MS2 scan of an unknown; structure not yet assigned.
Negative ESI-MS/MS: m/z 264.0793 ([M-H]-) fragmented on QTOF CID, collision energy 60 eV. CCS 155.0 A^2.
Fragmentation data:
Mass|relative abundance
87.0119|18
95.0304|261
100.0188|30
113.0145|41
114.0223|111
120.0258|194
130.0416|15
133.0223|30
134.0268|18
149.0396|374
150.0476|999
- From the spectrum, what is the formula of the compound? C12H12FN3O3
- Please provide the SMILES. c12ccc(F)cc1[nH]nc2NC(=O)CCCC(=O)O
